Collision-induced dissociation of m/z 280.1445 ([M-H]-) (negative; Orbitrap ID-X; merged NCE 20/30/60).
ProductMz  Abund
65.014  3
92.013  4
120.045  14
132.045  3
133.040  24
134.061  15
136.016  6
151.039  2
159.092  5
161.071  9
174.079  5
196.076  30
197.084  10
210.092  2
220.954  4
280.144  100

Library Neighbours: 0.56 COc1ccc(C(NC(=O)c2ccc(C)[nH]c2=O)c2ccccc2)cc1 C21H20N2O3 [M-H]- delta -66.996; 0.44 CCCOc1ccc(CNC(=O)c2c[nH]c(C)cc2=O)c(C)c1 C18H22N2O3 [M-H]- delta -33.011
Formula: C17H19N3O
Class: Amines
Name: phentolamine
Smiles: Cc1ccc(N(CC2=NCCN2)c2cccc(O)c2)cc1
